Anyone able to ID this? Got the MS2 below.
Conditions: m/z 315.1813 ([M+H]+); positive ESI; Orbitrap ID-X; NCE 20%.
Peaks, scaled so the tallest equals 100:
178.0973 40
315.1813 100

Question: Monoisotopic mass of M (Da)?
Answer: 314.1743
Question: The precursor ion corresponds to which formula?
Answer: C17H23N4O2+
Question: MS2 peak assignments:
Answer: 178.0973 C9H12N3O+
Question: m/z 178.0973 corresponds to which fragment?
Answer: C9H12N3O+
Question: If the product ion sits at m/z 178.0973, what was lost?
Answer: C8H11NO
Question: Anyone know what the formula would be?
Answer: C17H22N4O2
Question: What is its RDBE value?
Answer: 9
Question: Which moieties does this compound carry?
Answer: urea, benzene ring, pyrazole
Question: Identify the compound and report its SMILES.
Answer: CCOc1ccc(NC(=O)N2CC(Cn3cc(C)cn3)C2)cc1
Question: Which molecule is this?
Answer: N-(4-ethoxyphenyl)-3-[(4-methyl-1H-pyrazol-1-yl)methyl]azetidine-1-carboxamide
